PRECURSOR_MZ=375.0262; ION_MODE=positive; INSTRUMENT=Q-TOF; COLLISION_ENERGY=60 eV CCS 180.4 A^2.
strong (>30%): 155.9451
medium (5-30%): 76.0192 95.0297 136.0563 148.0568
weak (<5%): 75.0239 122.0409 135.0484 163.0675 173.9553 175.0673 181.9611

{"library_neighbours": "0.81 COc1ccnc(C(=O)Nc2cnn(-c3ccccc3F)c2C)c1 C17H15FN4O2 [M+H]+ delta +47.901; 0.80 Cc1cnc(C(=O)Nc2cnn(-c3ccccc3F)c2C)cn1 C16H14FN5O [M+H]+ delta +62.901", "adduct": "[M+H]+", "formula": "C16H12BrFN4O", "groups": "amide; benzene ring; pyridine; pyrazole; aryl fluoride; aryl bromide", "smiles": "Cc1c(NC(=O)c2ccc(Br)cn2)cnn1-c1ccccc1F"}
